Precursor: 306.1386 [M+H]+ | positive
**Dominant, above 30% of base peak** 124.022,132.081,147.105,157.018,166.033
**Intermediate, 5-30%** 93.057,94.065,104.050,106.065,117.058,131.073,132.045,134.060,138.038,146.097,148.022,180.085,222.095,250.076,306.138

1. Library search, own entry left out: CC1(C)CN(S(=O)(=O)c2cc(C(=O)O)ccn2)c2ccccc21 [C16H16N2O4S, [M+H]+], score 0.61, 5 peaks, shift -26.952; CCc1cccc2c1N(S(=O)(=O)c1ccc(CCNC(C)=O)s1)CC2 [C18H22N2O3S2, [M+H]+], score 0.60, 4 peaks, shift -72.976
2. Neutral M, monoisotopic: 305.1310
3. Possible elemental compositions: C14H19N5OS (+1.0 ppm), C11H17F6N3 (-4.4 ppm), C12H24N3O2PS (-4.5 ppm), C16H17F2N3O (-8.7 ppm); 27 CHNOPSFCl formulas within 10 ppm
4. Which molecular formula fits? C14H19N5OS
5. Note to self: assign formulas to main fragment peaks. 166.033 C8H8NOS+, 157.018 C4H5N4OS+, 148.022 C8H6NS+, 147.105 C10H13N+, 138.038 C7H8NS+, 132.081 C9H10N+, 132.045 C8H6NO+, 117.058 C8H7N+
6. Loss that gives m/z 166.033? C6H12N4
7. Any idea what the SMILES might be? CCC(C)c1ccccc1NC(=O)CSc1nnnn1C
8. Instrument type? Bruker timsTOF Pro 2
9. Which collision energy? stepped 20/40/60 eV
10. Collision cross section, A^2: 170.8
